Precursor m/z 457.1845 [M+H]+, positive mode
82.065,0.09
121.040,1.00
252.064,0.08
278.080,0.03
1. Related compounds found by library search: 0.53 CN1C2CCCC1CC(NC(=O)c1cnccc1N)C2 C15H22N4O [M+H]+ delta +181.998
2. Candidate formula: C24H23F3N4O2
3. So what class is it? Organoheterocyclic compounds > Piperidines > Benzylpiperidines
4. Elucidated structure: O=C(Nc1cccnc1)N1CCC(Cc2cccc(Oc3ccc(C(F)(F)F)cn3)c2)CC1
5. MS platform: Orbitrap ID-X
6. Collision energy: NCE 60%
